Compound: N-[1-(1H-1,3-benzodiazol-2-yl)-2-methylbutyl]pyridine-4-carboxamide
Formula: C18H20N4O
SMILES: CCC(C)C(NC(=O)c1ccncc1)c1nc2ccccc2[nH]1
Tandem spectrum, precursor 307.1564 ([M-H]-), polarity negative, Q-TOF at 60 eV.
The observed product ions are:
- 78.036   6
- 117.046   100
- 130.055   3
- 142.040   3
- 144.057   26
- 170.084   3
- 185.108   3
Collision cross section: 179.1
